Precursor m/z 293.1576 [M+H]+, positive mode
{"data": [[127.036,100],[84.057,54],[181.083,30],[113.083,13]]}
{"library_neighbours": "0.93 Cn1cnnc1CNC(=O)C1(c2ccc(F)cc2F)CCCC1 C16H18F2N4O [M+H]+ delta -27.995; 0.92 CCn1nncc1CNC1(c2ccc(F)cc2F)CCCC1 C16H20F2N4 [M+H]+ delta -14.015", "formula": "C15H18F2N4", "fragments": "181.083 C11H11F2+, 127.036 C7H5F2+, 84.057 C3H6N3+", "smiles": "n1(C)nncc1CNC1(c2ccc(F)cc2F)CCCC1", "name": "1-(2,4-difluorophenyl)-N-[(1-methyl-1H-1,2,3-triazol-5-yl)methyl]cyclopentan-1-amine", "instrument": "Bruker timsTOF Pro 2", "collision_energy": "40 eV", "ccs": "163.6"}
